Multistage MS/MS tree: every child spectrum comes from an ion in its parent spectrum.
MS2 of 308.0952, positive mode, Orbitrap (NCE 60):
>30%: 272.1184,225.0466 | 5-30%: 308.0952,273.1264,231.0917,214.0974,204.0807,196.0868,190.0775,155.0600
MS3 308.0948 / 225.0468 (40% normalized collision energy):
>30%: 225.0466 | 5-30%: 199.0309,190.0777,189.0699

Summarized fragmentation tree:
C18H15ClN3+, minus C3H5N3 gives C15H10Cl+
In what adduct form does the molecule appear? [M+H]+. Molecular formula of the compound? C18H14ClN3. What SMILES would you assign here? Cc1nnc2n1-c1ccccc1C(c1ccc(Cl)cc1)=CC2.
